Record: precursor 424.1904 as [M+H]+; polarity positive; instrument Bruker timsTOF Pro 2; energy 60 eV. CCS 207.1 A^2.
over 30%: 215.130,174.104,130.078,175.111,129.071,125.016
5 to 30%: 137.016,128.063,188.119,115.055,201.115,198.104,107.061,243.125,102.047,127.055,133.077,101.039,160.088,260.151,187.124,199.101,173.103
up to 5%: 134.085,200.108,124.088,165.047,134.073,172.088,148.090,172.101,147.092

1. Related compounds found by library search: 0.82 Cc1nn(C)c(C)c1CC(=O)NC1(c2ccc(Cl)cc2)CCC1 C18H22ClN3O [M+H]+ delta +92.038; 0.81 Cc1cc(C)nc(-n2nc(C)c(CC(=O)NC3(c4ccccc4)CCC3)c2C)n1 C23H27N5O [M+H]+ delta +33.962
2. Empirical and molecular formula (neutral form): C23H26ClN5O
3. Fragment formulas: 243.125 C13H15N4O+; 137.016 C8H6Cl+; 130.078 C10H10+; 129.071 C10H9+; 128.063 C10H8+; 125.016 C7H6Cl+; 115.055 C9H7+; 107.061 C6H7N2+
4. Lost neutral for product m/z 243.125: C10H12ClN
5. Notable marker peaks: 125.016 = chlorobenzyl
6. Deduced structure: Cc1cc(C)nc(-n2nc(C)c(CC(=O)NCC3(c4ccccc4Cl)CC3)c2C)n1
